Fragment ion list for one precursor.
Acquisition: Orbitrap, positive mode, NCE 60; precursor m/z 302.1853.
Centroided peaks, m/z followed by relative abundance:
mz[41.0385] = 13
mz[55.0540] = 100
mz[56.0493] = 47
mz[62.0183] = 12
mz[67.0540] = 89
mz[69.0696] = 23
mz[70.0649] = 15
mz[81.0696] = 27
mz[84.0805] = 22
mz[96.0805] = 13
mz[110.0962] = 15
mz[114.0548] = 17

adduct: [M+H]+
formula: C17H23N3O2
groups: alcohol; benzene ring; piperidine
smiles: c1(N2CCC(CC)(CO)CC2)nc(-c2ccc(C)cc2)no1
